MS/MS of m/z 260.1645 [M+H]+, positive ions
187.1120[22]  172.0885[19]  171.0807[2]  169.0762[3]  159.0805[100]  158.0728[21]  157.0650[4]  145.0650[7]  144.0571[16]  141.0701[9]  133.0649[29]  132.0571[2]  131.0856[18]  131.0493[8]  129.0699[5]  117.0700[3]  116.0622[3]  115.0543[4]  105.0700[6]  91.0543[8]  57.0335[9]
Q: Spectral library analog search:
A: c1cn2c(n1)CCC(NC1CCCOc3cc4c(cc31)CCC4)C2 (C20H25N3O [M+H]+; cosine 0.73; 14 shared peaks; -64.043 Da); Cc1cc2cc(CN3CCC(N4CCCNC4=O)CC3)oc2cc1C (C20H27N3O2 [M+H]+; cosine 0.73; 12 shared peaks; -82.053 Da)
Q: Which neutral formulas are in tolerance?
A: C16H21NO2 (0.0 ppm), C6H19F2N7O2 (+1.5 ppm), C11H22ClN5 (+3.3 ppm); 5 CHNOPSFCl formulas within 5 ppm
Q: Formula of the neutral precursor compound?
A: C16H21NO2
Q: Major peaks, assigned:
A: 187.1120 C13H15O+, 172.0885 C12H12O+, 159.0805 C11H11O+, 158.0728 C11H10O+, 133.0649 C9H9O+
Q: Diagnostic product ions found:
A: 91.0543 = benzyl/tropylium
Q: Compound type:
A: Indanes
Q: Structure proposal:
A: CCC(=O)NCCC1CCc2ccc3c(c21)CCO3
Q: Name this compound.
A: Ramelteon
Q: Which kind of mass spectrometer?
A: Orbitrap ID-X
Q: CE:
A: NCE 60%
